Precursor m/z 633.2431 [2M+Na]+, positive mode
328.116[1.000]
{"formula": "C16H19NO5", "rdbe": "8", "instrument": "Bruker timsTOF Pro 2", "collision_energy": "40 eV", "ccs": "253.5"}
